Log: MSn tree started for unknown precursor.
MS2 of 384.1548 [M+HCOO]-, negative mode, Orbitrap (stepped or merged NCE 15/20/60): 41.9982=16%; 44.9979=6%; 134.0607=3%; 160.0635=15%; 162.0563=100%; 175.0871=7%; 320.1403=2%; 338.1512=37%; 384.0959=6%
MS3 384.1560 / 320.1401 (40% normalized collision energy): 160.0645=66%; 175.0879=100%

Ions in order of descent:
C20H22N3O5-, minus CH4O3 gives C19H18N3O2-
Q: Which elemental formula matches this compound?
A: C19H21N3O3
Q: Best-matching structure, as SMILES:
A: CN1C(=O)CCc2cc(NC(=O)NCC(O)c3ccccc3)ccc21
